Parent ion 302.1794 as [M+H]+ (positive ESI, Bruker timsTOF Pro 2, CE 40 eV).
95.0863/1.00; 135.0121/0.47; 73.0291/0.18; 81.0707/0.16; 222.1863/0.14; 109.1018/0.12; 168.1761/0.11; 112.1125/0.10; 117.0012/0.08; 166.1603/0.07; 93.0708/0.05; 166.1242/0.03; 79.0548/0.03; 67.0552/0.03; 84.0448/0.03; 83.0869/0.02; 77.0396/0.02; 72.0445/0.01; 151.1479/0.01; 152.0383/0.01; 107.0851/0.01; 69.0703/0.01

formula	C15H27NO3S
groups	amide; sulfone
smiles	CC(C)C1N(C(=O)CCS(C)(=O)=O)CC12CCCCC2
